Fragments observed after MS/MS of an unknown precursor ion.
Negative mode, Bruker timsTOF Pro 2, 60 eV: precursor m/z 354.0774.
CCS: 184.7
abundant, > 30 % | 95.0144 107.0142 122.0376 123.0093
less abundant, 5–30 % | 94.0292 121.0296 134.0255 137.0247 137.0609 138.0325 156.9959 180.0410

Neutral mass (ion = [M-H]-): 354.0774 + 1.0073 = 355.0847 Da.
Of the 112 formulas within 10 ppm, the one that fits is C14H17N3O6S (+2.5 ppm, RDBE 8).
Taking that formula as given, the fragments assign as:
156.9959 C6H5O3S-, loss of C8H11N3O3
138.0325 C5H4N3O2-, loss of C9H12O4S
137.0609 C8H9O2-, loss of C6H7N3O4S
122.0376 C5H4N3O-, loss of C9H12O5S
121.0296 C7H5O2-, loss of C7H11N3O4S
Substructures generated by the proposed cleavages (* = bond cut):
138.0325 *COC(=O)c1cc(N*)[nH]n1
137.0609 *c1ccc(OC)c(OC)c1
Candidate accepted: CCOC(=O)c1cc(NS(=O)(=O)c2ccc(OC)c(OC)c2)[nH]n1, C14H17N3O6S.
